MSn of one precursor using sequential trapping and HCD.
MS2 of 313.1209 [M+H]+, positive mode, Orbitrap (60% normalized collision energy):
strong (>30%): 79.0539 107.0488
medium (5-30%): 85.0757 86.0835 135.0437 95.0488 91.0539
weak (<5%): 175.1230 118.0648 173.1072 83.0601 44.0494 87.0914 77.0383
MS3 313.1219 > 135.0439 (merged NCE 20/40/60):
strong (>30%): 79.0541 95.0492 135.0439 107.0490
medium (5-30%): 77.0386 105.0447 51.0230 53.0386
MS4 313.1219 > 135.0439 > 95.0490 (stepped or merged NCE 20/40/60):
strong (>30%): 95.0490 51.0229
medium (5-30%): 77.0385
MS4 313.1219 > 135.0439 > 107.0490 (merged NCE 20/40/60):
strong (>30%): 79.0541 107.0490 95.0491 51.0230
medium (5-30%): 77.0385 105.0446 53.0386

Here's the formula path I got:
C14H21N2O4S+ -(C6H14N2O2S)-> C8H7O2+ -(C2O)-> C6H7O+
C14H21N2O4S+ -(C6H14N2O2S)-> C8H7O2+ -(CO)-> C7H7O+
formula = C14H20N2O4S
smiles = CCS(=O)(=O)N1CCN(C(C(=O)O)c2ccccc2)CC1
